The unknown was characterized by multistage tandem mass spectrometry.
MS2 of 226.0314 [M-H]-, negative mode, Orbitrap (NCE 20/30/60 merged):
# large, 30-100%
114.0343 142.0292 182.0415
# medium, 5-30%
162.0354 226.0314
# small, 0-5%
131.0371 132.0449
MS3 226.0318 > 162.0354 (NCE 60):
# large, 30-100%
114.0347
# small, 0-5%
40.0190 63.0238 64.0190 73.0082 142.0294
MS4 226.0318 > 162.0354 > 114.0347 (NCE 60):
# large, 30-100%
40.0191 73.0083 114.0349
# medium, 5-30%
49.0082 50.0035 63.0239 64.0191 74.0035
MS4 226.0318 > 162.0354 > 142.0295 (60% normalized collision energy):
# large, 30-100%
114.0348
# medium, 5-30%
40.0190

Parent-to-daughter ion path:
C10H6F2NO3- -(CHFO2)-> C9H5FNO- -(CHFO)-> C8H4N-
C10H6F2NO3- -(CHFO2)-> C9H5FNO- -(FH)-> C9H4NO-
1. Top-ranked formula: C10H7F2NO3
2. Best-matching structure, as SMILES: O=C(O)c1cc2c(OC(F)F)cccc2[nH]1
